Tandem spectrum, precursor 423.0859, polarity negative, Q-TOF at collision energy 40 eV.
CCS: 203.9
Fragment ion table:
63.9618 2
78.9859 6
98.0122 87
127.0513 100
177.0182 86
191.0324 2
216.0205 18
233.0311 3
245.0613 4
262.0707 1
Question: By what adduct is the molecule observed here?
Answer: [M-H]-
Question: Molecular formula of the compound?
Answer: C19H21FN2O4S2
Question: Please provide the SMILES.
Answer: CCN(CC(=O)NC1CCS(=O)(=O)C1)C(=O)c1ccc(-c2ccc(F)cc2)s1
Question: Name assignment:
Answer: N-(1,1-dioxo-1lambda6-thiolan-3-yl)-2-{N-ethyl-1-[5-(4-fluorophenyl)thiophen-2-yl]formamido}acetamide
